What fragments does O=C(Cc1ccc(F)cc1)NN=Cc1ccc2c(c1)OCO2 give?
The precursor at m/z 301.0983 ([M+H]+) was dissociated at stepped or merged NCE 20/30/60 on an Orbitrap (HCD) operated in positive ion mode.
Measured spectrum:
-----
• 65.038 → 390 (C5H5+)
• 109.045 → 581 (C7H6F+)
• 121.028 → 135 (C7H5O2+)
• 139.039 → 103
• 148.039 → 861 (C8H6NO2+)
• 149.034 → 221 (C7H5N2O2+)
• 150.055 → 134 (C8H8NO2+)
• 152.051 → 156 (C8H7FNO+)
• 154.066 → 196 (C8H9FNO+)
• 165.066 → 182 (C8H9N2O2+)
• 179.062 → 72 (C9H8FN2O+)
• 301.099 → 999 (C16H14FN2O3+)
-----
